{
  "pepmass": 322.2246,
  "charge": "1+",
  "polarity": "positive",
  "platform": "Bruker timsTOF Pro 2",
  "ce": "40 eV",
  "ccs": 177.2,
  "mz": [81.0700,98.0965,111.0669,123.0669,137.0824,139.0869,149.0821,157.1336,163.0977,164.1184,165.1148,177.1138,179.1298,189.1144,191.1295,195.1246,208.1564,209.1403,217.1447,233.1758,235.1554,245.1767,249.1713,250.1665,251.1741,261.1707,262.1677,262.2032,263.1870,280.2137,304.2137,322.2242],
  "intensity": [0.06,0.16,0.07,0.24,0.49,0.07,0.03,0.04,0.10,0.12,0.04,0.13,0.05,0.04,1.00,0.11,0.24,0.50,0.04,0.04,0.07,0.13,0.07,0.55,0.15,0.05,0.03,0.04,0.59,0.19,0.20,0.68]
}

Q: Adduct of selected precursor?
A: [M+H]+
Q: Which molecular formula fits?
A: C16H27N5O2
Q: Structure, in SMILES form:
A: CCC(CO)Nc1cc(N2CCCC(CNC(C)=O)C2)ncn1
